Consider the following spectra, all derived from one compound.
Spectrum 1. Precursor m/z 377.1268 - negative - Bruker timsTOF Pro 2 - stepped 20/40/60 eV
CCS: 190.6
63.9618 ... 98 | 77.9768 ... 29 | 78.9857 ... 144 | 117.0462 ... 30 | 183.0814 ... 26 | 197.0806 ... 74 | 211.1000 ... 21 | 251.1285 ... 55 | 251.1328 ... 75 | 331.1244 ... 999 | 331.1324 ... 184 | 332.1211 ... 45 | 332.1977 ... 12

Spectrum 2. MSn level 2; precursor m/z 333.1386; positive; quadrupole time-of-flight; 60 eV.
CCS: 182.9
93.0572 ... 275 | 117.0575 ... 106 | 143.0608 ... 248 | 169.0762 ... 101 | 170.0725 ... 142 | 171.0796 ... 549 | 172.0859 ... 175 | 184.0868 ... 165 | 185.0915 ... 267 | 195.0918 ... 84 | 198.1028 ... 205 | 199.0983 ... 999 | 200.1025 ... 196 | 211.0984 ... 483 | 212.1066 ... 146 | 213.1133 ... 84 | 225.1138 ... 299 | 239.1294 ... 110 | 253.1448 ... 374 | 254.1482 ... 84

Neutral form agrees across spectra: 332.1286 from 377.1268 as [M+HCOO]-; 332.1313 from 333.1386 as [M+H]+.
FORMULA: C16H20N4O2S
FRAGMENTS: from the [M+HCOO]- precursor, 331.1244 C16H19N4O2S-, 117.0462 C7H5N2-, 78.9857 CH3O2S-, 63.9618 O2S-
SMILES: CS(=O)(=O)CC1CCN(c2cc(Nc3ccccc3)ncn2)C1
